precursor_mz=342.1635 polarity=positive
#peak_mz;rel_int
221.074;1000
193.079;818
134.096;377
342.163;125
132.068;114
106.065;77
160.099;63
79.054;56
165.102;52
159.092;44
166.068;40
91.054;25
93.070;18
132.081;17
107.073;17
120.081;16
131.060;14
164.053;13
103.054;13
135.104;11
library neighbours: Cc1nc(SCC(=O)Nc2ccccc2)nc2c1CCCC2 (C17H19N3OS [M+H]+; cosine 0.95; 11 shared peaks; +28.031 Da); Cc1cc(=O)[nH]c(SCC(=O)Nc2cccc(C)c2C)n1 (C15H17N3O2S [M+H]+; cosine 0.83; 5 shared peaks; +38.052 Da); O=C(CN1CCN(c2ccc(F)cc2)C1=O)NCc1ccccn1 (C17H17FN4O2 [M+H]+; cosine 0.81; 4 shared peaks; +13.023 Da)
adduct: [M+H]+
neutral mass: 341.1562
formula: C19H23N3OS
groups: amide, thioether, benzene ring, pyrimidine
smiles: Cc1ccc(C)c(NC(=O)CSc2nc(C)c3c(n2)CCCC3)c1
instrument: Orbitrap ID-X, MSn scans merged into one pseudo-MS2
collision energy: NCE 20/30/40/60 merged
